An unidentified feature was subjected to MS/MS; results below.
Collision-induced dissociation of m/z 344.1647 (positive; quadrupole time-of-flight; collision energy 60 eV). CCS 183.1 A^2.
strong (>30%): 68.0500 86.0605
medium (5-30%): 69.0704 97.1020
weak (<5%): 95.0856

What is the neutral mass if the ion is [M+H]+? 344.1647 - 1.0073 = 343.1574 Da.
Elemental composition C15H25N3O4S (+2.5 ppm, RDBE 5), picked from 52 formulas within 10 ppm.
Here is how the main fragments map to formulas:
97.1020 C7H13+, loss of C8H13N3O4S
95.0856 C7H11+, loss of C8H15N3O4S
86.0605 C4H8NO+, loss of C11H18N2O3S
69.0704 C5H9+, loss of C10H17N3O4S
68.0500 C4H6N+, loss of C11H20N2O4S
Structural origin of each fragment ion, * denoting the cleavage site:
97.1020 *CC1CCCCC1
95.0856 *CC1CCCCC1
86.0605 *C1CC(O)CN1*
69.0704 *CCCCC*
Match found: C15H25N3O4S / CCc1noc(C2CC(O)CN2S(=O)(=O)CC2CCCCC2)n1
